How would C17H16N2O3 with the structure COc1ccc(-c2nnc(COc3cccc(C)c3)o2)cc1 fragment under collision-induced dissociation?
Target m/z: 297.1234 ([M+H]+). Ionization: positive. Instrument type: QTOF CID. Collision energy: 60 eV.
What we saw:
big peaks, over 30%	77.0392 [C6H5+]; 135.0446
mid-size peaks, 5 to 30%	91.0549 [C7H7+]; 92.0262 [C6H4O+]; 107.0496 [C7H7O+]; 133.0656
small peaks, up to 5%	79.0549 [C6H7+]; 105.0449; 118.0421; 133.0416 [C7H5N2O+]
